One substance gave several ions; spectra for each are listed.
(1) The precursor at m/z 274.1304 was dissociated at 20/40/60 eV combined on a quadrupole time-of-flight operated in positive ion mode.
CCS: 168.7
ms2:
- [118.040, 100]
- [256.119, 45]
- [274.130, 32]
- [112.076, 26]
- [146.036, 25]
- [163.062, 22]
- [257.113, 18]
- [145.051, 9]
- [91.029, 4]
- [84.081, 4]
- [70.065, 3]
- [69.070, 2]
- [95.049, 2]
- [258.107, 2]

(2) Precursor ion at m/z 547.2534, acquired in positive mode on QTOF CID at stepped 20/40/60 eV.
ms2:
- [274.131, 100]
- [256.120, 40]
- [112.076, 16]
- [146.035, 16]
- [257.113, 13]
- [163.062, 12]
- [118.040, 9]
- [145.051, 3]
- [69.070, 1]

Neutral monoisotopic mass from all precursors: 273.1231 from 274.1304 as [M+H]+; 273.1231 from 547.2534 as [2M+H]+.
FORMULA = C13H15N5O2
FRAGMENTS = from the [2M+H]+ precursor, 274.131 C13H16N5O2+; 256.120 C13H14N5O+; 163.062 C7H7N4O+; 146.035 C7H4N3O+; 112.076 C6H10NO+
SMILES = CC1NC(=O)CCC1NC(=O)c1ccc2nc[nH]c2n1
